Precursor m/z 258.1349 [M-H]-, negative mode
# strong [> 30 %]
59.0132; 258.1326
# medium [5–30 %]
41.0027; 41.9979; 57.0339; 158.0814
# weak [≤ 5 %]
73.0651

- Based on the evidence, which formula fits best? C12H21NO5
- What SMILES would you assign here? CC(C)(C)OC(=O)N1CCC(O)(CC(=O)O)CC1
- MS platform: Orbitrap ID-X, MSn scans merged into one pseudo-MS2
- Collision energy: merged NCE 20/30/40/60
